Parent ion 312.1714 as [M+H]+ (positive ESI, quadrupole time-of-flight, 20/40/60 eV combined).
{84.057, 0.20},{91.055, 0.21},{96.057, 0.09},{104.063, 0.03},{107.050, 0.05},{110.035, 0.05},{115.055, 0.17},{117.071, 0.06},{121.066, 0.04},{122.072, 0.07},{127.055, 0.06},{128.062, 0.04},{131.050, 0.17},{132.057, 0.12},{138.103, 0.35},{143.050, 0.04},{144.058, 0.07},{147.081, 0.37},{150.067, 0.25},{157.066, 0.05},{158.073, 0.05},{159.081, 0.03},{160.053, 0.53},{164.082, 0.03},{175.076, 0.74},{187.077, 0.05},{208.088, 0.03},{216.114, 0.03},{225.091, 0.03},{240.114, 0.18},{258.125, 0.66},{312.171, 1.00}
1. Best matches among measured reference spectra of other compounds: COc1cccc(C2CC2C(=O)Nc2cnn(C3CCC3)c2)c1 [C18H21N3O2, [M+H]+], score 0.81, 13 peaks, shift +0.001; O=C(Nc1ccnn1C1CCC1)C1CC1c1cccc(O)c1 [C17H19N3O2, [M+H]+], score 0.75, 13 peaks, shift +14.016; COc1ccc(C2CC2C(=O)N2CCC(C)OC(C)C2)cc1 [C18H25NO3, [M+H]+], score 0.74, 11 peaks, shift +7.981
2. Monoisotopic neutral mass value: 311.1634
3. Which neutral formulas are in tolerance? C18H21N3O2 (+2.4 ppm), C8H22FN9OS (-3.5 ppm), C13H21F4N3O (+6.6 ppm), C13H27FNO4P (-6.6 ppm), C12H26ClN3O4 (+9.4 ppm); 24 CHNOPSFCl formulas within 10 ppm
4. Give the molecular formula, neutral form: C18H21N3O2
5. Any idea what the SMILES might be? COc1ccccc1C1CC1C(=O)Nc1ccnn1C1CCC1
